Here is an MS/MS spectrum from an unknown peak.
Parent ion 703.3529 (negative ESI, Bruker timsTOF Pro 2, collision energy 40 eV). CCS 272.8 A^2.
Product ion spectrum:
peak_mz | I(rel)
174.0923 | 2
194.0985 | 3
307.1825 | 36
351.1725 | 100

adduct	[2M-H]-
formula	C18H25FN2O4
smiles	CCC(C)C(NC(=O)c1ccc(NC(=O)CC(C)C)c(F)c1)C(=O)O
